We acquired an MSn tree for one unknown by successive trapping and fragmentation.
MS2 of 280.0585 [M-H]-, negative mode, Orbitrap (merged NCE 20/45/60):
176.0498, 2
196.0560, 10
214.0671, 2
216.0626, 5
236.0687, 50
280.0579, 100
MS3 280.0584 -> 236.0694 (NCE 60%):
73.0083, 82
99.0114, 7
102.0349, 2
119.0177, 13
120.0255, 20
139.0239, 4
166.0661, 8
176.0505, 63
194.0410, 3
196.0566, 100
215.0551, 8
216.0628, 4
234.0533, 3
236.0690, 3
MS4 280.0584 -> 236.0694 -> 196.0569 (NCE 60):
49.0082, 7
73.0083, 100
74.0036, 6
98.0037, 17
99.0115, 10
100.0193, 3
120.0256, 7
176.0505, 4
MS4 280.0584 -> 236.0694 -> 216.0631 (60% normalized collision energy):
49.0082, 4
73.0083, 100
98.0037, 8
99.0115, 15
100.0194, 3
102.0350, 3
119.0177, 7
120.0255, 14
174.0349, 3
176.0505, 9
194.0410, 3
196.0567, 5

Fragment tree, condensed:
C14H9F3NO2- -(CO2)-> C13H9F3N- -(F2H2)-> C13H7FN-
C14H9F3NO2- -(CO2)-> C13H9F3N- -(FH)-> C13H8F2N-
Which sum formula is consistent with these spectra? C14H10F3NO2. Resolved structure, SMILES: O=C(O)c1ccc(Nc2ccc(C(F)(F)F)cc2)cc1.
